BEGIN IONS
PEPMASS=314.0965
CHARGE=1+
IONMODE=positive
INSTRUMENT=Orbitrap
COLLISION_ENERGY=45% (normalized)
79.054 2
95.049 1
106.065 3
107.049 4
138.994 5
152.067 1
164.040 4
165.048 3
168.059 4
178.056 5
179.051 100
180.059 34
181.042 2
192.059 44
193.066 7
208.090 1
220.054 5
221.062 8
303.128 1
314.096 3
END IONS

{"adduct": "[M+H]+", "neutral_mass": "313.0885", "formula": "C16H15N3O2S", "rdbe": "11", "groups": "amide; benzene ring; pyridine; thiazole", "smiles": "Cc1cc(C)c2sc(NC(=O)COc3ccccc3)nc2n1"}
